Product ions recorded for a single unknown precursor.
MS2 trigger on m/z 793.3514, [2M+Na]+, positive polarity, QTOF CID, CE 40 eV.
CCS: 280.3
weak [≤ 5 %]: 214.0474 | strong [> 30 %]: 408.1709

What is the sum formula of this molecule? C21H24FN3O3
Proposed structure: O=C(NCC1COc2ccccc2O1)N1CCC(Nc2ccc(F)cc2)CC1
So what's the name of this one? N-[(2,3-dihydro-1,4-benzodioxin-2-yl)methyl]-4-[(4-fluorophenyl)amino]piperidine-1-carboxamide
